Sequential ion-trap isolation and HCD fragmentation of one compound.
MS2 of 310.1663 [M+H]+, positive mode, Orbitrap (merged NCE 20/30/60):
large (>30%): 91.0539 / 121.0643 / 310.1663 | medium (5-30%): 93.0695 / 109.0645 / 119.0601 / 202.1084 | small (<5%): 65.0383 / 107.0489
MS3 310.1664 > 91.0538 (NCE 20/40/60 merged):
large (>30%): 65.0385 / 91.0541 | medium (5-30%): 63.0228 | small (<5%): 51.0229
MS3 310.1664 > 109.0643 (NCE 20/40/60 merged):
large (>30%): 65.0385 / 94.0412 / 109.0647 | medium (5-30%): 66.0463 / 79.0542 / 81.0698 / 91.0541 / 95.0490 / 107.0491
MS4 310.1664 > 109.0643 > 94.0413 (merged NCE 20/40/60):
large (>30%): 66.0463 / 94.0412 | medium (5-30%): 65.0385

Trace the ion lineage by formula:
C17H20N5O+ -(C10H13N5O)-> C7H7+
C17H20N5O+ -(C10H11N5)-> C7H9O+ -(CH3)-> C6H6O+
Neutral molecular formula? C17H19N5O. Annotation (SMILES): O(C)c1ccccc1CNc1cc(-n2nc(C)cc2C)ncn1.
